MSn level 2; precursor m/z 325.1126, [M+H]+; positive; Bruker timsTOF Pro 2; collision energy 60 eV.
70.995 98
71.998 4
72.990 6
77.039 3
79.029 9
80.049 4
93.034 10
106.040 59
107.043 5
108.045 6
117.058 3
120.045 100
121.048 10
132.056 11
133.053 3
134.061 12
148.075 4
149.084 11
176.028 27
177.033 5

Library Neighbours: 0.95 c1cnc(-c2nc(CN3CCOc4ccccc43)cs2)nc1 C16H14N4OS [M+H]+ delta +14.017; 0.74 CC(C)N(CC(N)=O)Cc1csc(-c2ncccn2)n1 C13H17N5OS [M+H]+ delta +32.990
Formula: C17H16N4OS
Fragments: 176.028 C8H6N3S+, 134.061 C8H8NO+, 120.045 C7H6NO+, 93.034 C6H5O+, 79.029 C4H3N2+
Diagnostic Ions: 77.039 = phenyl
Groups: aniline nitrogen, benzene ring, thiazole, pyrimidine
Smiles: CC1CN(Cc2csc(-c3ncccn3)n2)c2ccccc2O1
